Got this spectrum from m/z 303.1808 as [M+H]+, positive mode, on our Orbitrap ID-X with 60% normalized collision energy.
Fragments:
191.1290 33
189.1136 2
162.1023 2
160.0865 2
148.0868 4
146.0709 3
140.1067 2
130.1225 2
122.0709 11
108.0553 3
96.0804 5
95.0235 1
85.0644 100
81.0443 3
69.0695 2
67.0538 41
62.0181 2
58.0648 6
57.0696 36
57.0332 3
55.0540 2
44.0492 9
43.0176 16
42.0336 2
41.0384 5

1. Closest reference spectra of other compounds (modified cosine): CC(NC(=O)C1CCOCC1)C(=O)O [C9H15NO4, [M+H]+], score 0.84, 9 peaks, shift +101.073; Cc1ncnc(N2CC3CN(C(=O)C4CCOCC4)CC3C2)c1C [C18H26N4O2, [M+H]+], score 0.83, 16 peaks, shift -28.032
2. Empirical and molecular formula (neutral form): C16H22N4O2
3. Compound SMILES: C1C2CN(C(=O)C3CCCCO3)CC2CN1c1ncccn1
4. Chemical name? 2-[5-(oxane-2-carbonyl)-octahydropyrrolo[3,4-c]pyrrol-2-yl]pyrimidine
